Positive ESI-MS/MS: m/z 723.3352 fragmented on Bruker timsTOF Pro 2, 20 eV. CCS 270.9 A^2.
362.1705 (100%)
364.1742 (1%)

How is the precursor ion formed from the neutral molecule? [2M+H]+
Give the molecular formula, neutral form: C18H23N3O5
Fragment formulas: 362.1705 C18H24N3O5+
